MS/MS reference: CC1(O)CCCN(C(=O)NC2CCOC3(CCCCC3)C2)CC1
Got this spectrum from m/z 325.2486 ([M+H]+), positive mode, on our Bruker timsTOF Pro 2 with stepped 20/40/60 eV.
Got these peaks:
325.249 806 C18H33N2O3+
307.238 261 C18H31N2O2+
173.129 840 C8H17N2O2+
155.118 999 C8H15N2O+
153.128 196 C10H17O+
138.092 204 C8H12NO+
112.113 683 C7H14N+
